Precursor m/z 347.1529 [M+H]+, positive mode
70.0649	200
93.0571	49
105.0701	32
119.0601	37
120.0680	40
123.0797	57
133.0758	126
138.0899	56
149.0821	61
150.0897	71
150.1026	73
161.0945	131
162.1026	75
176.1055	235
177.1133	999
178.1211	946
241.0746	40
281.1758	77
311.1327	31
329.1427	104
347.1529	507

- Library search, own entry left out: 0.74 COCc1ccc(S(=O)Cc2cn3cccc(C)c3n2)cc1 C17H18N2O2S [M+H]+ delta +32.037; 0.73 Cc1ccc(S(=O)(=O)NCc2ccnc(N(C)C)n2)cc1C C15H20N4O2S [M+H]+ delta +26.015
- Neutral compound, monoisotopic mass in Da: 346.1463
- Formula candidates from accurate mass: C14H20F2N4O4 (+1.0 ppm), C17H22N4O2S (-2.1 ppm), C11H21F3N4O5 (-2.3 ppm), C17H19FN4O3 (+4.3 ppm), C13H24F2O8 (+4.9 ppm); 36 CHNOPSFCl formulas within 5 ppm
- Elemental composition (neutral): C17H22N4O2S
- Top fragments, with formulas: 178.1211 C9H14N4+, 177.1133 C9H13N4+, 176.1055 C9H12N4+
- Which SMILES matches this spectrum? C1CCN(c2ccnc(CNS(=O)(=O)c3ccc(CC)cc3)n2)C1
- Which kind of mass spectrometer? Orbitrap ID-X
- Collision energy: NCE 45%
